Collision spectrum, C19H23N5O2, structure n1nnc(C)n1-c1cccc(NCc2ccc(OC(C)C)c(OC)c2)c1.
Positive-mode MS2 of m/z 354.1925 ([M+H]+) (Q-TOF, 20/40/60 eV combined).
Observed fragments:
#mz, Height, ion
80.0494, 22, 
94.0417, 162, 
107.0589, 38, 
122.0367, 230, 
131.0607, 30, 
132.0684, 64, 
133.0701, 35, 
137.0603, 1000, C8H9O2+
148.0873, 210, 
160.0877, 175, 
176.0938, 23, C8H10N5+
179.1065, 22, C11H15O2+
312.1461, 261, C16H18N5O2+
354.1932, 210, C19H24N5O2+
CCS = 186.8
